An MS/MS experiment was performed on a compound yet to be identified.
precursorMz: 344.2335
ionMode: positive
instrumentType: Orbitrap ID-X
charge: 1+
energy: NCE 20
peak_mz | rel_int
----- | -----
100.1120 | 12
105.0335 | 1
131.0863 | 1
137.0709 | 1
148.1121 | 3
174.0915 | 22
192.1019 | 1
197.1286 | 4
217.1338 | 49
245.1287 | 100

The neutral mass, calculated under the [M+H]+ assumption, is 344.2335 - 1.0073 = 343.2262 Da.
Mass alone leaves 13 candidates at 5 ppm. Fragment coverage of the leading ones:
C11H31FN7O2P +0.4 ppm, 83%
C20H29N3O2 +0.7 ppm, 99%
C10H27F2N9O2 +1.9 ppm, 94%
Assigned: C20H29N3O2; ppm error +0.7; rings + double bonds 8.
Which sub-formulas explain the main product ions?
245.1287 C14H17N2O2+, loss of C6H13N
217.1338 C13H17N2O+, loss of C7H13NO
197.1286 C10H17N2O2+, loss of C10H13N
174.0915 C11H12NO+, loss of C9H18N2O
100.1120 C6H14N+, loss of C14H16N2O2
Fragment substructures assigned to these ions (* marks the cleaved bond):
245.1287 *C(=O)C(C)NC(=O)N1CCCC1c1ccccc1
217.1338 *C(C)NC(=O)N1CCCC1c1ccccc1
197.1286 *C(=O)NC(C)C(=O)N1CCCCC1C
174.0915 *C(=O)N1CCCC1c1ccccc1
We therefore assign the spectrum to c1ccccc1C1CCCN1C(=O)NC(C)C(=O)N1CCCCC1C, a compound of formula C20H29N3O2.
